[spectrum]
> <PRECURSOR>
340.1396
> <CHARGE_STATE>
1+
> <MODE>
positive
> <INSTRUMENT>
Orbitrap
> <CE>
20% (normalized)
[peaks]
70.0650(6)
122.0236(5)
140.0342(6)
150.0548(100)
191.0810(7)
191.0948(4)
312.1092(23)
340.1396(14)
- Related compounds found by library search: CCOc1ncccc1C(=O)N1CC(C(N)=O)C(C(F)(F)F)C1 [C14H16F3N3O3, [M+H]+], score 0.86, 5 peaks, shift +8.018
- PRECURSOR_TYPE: [M+H]+
- So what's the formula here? C17H17N5O3
- Top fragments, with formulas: 312.1092 C15H14N5O3+, 191.0948 C11H13NO2+, 191.0810 C10H11N2O2+, 150.0548 C8H8NO2+, 122.0236 C6H4NO2+, 70.0650 C4H8N+
- Which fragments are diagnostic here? 70.0650 = pyrrolinium (proline/pyrrolidine immonium)
- SMILES: CCOc1ncccc1C(=O)N1CCC(Oc2nccnc2C#N)C1
